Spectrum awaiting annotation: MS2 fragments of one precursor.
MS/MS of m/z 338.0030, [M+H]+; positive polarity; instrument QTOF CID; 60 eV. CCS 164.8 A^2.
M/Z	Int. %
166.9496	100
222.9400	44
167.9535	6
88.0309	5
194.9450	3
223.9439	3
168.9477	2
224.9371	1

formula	C14H12BrNO4
smiles	O=C(c1cc2cccc(Br)c2o1)N1CCCC1C(=O)O
